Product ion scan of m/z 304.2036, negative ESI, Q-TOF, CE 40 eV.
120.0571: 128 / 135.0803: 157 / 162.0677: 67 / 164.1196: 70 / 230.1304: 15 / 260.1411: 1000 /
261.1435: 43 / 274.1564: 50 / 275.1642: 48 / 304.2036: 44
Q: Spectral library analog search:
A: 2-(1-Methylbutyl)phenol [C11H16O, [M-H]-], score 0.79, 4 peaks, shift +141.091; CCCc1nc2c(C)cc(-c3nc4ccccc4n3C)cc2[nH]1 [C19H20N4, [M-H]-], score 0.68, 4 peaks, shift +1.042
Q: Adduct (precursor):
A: [M-H]-
Q: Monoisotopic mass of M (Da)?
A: 305.2103
Q: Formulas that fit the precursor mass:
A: C10H27N9S (-0.4 ppm), C17H27N3O2 (+1.8 ppm), C14H28FN3O3 (-1.9 ppm), C15H32NO3P (-3.6 ppm), C14H31N3O2S (-9.2 ppm); 9 CHNOPSFCl formulas within 10 ppm
Q: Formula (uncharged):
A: C17H27N3O2
Q: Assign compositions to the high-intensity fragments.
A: 260.1411 C14H18N3O2-, 164.1196 C9H14N3-, 162.0677 C8H8N3O-
Q: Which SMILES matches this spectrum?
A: C(C)(C)C1OCCC1C(=O)Nc1ccc(N(CC)CC)nc1
